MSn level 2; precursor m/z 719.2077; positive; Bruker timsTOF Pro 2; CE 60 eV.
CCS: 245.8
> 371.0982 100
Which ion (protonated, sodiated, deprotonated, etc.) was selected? [2M+Na]+. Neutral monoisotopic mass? 348.1086. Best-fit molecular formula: C18H15F3N2O2.
